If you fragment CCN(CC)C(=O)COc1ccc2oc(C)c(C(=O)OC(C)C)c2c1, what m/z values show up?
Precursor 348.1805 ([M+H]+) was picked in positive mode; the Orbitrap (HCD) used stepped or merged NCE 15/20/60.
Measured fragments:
44.049:32;58.065:139;72.044:28;72.080:87;74.096:21;86.060:28;86.096:62;100.075:58;105.070:131;133.065:38;161.060:48;174.031:20;177.055:23;189.055:138;205.050:27;306.134:999;348.180:127
